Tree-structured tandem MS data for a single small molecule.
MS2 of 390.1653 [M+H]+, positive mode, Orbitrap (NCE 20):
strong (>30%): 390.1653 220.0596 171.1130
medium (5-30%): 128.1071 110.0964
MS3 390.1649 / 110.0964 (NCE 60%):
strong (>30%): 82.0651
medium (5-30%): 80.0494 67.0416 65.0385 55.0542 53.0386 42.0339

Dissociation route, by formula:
C20H25FN3O2S+, minus C13H13FN2O2S gives C7H12N+
Q: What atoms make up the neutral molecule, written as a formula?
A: C20H24FN3O2S
Q: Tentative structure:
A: CC(C)(NC(=O)OC1CN2CCC1CC2)c1csc(-c2ccc(F)cc2)n1
Q: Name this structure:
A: Ibiglustat
